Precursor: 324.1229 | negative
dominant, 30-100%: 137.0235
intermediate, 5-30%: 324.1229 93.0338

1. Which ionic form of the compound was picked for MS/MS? [M-H]-
2. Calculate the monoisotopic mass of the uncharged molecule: 325.1314
3. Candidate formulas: C13H20N5O3P (-0.6 ppm), C12H24FN3O2S2 (+2.4 ppm), C11H20F5NO4 (-3.3 ppm), C19H19NO4 (-3.8 ppm), C11H21ClFN5O3 (-4.7 ppm); 26 CHNOPSFCl formulas within 5 ppm
4. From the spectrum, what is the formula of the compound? C19H19NO4
5. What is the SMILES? O=C(O)c1ccc(OCCNC(=O)C2CCc3ccccc32)cc1
6. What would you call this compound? 4-{2-[(2,3-dihydro-1H-inden-1-yl)formamido]ethoxy}benzoic acid
7. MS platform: Orbitrap ID-X
8. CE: 20% (normalized)
